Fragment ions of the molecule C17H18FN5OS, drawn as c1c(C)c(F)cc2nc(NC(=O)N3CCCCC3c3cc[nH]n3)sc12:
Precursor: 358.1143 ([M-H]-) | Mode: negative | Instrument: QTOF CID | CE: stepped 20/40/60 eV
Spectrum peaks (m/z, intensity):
358.114 : 999 C17H17FN5OS- / 290.077 : 155 C14H13FN3OS- / 181.025 : 858 C8H6FN2S- / 154.013 : 63 C7H5FNS- / 150.104 : 725 C8H12N3- / 148.088 : 23 C8H10N3- / 67.030 : 24 C3H3N2-
Ion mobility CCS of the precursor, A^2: 187.9
